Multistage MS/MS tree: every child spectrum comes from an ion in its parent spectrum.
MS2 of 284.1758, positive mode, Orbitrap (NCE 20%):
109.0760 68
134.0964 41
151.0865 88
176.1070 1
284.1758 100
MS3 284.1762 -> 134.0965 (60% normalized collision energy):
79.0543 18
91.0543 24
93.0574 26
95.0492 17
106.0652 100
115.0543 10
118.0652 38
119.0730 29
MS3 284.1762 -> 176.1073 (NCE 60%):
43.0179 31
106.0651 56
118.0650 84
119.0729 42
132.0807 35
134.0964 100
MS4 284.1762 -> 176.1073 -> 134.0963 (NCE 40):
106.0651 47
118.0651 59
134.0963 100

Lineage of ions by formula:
C17H22N3O+ -(C8H10N2O)-> C9H12N+
C17H22N3O+ -(C6H8N2)-> C11H14NO+ -(C2H2O)-> C9H12N+
ADDUCT	[M+H]+
FORMULA	C17H21N3O
SMILES	Cc1n[nH]c(C)c1CCC(=O)N1CC(C)c2ccccc21
NAME	3-(3,5-dimethyl-1H-pyrazol-4-yl)-1-(3-methyl-2,3-dihydro-1H-indol-1-yl)propan-1-one
